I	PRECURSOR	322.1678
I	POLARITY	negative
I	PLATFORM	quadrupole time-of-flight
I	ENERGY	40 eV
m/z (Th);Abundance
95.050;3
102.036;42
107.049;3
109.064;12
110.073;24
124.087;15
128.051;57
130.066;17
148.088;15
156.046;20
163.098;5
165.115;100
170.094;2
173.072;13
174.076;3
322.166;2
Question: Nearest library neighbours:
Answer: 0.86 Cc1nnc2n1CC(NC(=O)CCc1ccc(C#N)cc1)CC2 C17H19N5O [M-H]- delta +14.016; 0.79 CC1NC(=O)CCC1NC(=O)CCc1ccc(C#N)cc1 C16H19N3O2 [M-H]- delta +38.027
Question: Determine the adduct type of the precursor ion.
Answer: [M-H]-
Question: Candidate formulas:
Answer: C18H21N5O (+1.4 ppm), C18H29NS2 (+2.9 ppm), C12H23F2N5O3 (-5.6 ppm), C13H27FN3O3P (-7.2 ppm); 23 CHNOPSFCl formulas within 10 ppm
Question: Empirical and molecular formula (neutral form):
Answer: C18H21N5O
Question: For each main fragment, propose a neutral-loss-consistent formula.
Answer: 165.115 C8H13N4-, 128.051 C9H6N-, 102.036 C7H4N-
Question: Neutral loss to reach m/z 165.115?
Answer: C10H7NO
Question: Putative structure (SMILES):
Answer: c1cc(CCC(=O)NC2CCc3nnc(CC)n3C2)ccc1C#N
